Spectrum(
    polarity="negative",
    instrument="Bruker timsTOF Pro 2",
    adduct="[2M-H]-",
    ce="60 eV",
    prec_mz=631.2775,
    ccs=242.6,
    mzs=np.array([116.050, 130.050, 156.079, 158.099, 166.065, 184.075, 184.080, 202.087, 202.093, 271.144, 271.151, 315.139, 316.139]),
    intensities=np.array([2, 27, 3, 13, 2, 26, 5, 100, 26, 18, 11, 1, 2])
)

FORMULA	C17H20N2O4
PRECURSOR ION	C34H39N4O8-
FRAGMENTS	271.144 C16H19N2O2-, 184.075 C12H10NO-, 130.050 C5H8NO3-
SMILES	O=C(O)C1COCCN1C(=O)CCCc1c[nH]c2ccccc12
